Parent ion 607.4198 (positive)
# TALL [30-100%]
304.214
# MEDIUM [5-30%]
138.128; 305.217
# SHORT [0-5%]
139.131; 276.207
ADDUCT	[2M+H]+
FORMULA	C16H25N5O
FRAGMENTS	304.214 C16H26N5O+; 138.128 C9H16N+
SMILES	O=C(C1NCCC2CCCCC21)N1CCCn2nncc2C1
INSTRUMENT	Bruker timsTOF Pro 2
COLLISION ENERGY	40 eV
CCS	239.3
